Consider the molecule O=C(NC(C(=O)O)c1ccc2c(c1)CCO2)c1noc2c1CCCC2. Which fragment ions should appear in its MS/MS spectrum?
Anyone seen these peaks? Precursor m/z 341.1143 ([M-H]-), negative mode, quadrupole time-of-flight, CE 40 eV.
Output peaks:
Large: [144.046,199.052,200.060]
Medium: [97.066,122.061,134.060,135.045,144.032,152.071,156.045,157.053,161.072,172.027]
Small: [95.051,124.076]
Ion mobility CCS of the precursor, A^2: 193.1
